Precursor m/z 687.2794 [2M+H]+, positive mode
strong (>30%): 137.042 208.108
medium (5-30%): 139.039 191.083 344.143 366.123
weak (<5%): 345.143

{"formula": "C18H21N3O2S", "fragments": "208.108 C10H14N3O2+; 191.083 C10H11N2O2+; 137.042 C8H9S+", "name": "N-methyl-4-({[(4,5,6,7-tetrahydro-1-benzothiophen-4-yl)carbamoyl]amino}methyl)benzamide", "smiles": "CNC(=O)c1ccc(CNC(=O)NC2CCCc3sccc32)cc1", "instrument": "Bruker timsTOF Pro 2", "collision_energy": "40 eV", "ccs": "254.0"}
